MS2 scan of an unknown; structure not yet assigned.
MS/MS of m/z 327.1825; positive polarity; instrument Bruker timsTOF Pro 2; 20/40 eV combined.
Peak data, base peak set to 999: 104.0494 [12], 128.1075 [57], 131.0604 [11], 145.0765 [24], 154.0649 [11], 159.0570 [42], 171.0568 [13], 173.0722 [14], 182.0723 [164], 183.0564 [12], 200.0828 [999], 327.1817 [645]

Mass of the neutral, [M+H]+ basis: 327.1825 - 1.0073 = 326.1752 Da
Against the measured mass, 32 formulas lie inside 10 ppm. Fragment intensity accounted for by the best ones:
C16H27N2O3P -2.2 ppm, 97%
C9H24FN8O2P +2.6 ppm, 96%
C18H22N4O2 +2.9 ppm, 100%
Formula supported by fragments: C18H22N4O2, +2.9 ppm, RDBE 10.
Here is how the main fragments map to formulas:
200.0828 C11H10N3O+, loss of C7H13NO
182.0723 C11H8N3+, loss of C7H15NO2
128.1075 C7H14NO+, loss of C11H9N3O
Which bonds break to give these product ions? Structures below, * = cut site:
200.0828 *C(=O)Nc1cn(C)nc1-c1ccccc1
128.1075 *N1CCOC2(CCC2)C1
Best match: Cn1cc(NC(=O)N2CCOC3(CCC3)C2)c(-c2ccccc2)n1 [C18H22N4O2]
